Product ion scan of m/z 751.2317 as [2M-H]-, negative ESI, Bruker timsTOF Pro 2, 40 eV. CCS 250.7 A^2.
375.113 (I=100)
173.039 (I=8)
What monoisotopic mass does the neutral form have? 376.1205
Which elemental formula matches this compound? C17H20N4O4S
Which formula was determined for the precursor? C34H39N8O8S2-
What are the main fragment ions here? 375.113 C17H19N4O4S-; 173.039 C6H9N2O2S-
Suggested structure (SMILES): Cc1nn(C)c(C)c1S(=O)(=O)NC(Cc1c[nH]c2ccccc12)C(=O)O
